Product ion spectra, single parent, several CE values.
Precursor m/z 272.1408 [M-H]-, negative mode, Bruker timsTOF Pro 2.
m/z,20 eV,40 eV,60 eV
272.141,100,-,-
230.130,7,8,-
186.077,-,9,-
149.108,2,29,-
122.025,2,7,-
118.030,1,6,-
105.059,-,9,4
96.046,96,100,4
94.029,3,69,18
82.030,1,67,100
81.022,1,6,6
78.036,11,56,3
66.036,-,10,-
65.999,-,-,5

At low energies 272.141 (C15H18N3O2-) dominates the spectrum; 82.030 (C4H4NO-) does so at high energies.
- Suggest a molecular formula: C15H19N3O2
- Please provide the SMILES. CCNCc1cccc(NC(=O)Cc2cc(C)on2)c1
